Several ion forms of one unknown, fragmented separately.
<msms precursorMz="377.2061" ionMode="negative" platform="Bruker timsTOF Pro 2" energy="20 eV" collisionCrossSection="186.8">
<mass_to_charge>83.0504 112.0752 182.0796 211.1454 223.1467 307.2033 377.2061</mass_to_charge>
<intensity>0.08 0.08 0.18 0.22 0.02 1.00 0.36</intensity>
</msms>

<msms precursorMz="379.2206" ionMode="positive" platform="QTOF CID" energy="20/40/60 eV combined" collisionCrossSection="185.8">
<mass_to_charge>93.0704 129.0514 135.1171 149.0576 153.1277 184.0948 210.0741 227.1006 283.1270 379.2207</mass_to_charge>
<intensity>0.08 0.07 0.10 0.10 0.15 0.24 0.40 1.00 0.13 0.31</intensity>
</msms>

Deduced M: 378.2134 from 377.2061 as [M-H]-, 378.2133 from 379.2206 as [M+H]+.
{"formula": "C18H29F3N2O3", "fragments": "from the [M+H]+ precursor, 283.1270 C11H18F3N2O3+, 227.1006 C8H14F3N2O2+, 210.0741 C8H11F3NO2+, 184.0948 C7H13F3NO+, 153.1277 C10H17O+", "smiles": "O=C(NC1CCOC2(CCCCC2)C1)N1CCCC(C(O)C(F)(F)F)C1"}
